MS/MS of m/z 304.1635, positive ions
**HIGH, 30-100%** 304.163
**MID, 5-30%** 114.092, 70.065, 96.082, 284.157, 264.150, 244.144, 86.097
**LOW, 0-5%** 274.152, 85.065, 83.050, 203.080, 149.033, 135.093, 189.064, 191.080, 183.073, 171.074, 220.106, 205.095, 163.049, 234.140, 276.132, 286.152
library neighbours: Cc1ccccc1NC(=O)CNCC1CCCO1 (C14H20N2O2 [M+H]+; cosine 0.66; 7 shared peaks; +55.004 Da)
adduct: [M+H]+
formula: C14H20F3N3O
fragments: 284.157 C14H20F2N3O+, 264.150 C14H19FN3O+, 114.092 C6H12NO+, 96.082 C6H10N+, 70.065 C4H8N+
neutral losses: FH (hydrogen fluoride) to 284.157
smiles: CC1OCCC1NCC1CCc2nc(C(F)(F)F)cn2C1
instrument: Bruker timsTOF Pro 2
collision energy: 20/40/60 eV combined
ccs: 168.4
